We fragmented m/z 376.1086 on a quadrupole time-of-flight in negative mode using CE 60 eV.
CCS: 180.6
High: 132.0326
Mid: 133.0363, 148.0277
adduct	[M-H]-
neutral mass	377.1158
precursor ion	C16H18N5O4S-
formula	C16H19N5O4S
smiles	CCn1cc(C2CN(S(=O)(=O)c3ccc4[nH]c(=O)[nH]c4c3)CCO2)cn1
